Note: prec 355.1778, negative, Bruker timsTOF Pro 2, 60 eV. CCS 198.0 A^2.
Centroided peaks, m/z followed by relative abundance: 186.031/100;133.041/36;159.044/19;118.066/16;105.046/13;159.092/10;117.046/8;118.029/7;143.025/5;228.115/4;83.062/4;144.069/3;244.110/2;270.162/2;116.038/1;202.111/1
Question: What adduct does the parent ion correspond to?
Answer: [M-H]-
Question: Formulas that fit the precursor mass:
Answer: C19H24N4O3 (+0.7 ppm), C12H30ClN6O2P (-1.6 ppm), C13H26F2N4O5 (-5.8 ppm), C12H29N4O6P (+7.3 ppm); 51 CHNOPSFCl formulas within 10 ppm
Question: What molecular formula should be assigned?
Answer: C19H24N4O3
Question: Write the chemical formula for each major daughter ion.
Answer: 186.031 C9H4N3O2-; 133.041 C7H5N2O-; 118.066 C8H8N-
Question: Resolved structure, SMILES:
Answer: CC(=O)N1CCCCC1C(=O)Nc1ccc(-c2nc(C(C)C)no2)cc1
